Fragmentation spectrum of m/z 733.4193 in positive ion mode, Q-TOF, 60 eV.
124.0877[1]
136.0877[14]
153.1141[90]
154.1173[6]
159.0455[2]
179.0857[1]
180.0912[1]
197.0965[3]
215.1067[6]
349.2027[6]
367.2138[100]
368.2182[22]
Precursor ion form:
[2M+H]+
Molecular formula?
C21H26N4O2
Which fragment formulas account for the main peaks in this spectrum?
367.2138 C21H27N4O2+; 349.2027 C21H25N4O+; 215.1067 C14H15O2+; 153.1141 C7H13N4+; 136.0877 C7H10N3+
Deduced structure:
C1C(C)(C)Oc2ccccc2C12CC2C(=O)NCc1nnc2n1CCCC2
